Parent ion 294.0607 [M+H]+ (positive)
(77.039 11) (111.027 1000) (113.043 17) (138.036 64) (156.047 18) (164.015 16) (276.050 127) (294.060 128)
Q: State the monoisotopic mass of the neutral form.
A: 293.0522
Q: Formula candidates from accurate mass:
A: C13H11NO7 (-0.4 ppm), C14H12FNO3S (+4.2 ppm), C7H16ClNO9 (+7.0 ppm), C7H13ClN7O2P (-7.7 ppm); 50 CHNOPSFCl formulas within 10 ppm
Q: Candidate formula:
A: C14H12FNO3S
Q: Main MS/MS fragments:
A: 276.050 C14H11FNO2S+; 138.036 C7H5FNO+
Q: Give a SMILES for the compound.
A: CC(C(=O)Nc1cc(C(=O)O)ccc1F)c1ccsc1
Q: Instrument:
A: Bruker timsTOF Pro 2
Q: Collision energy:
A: 20 eV
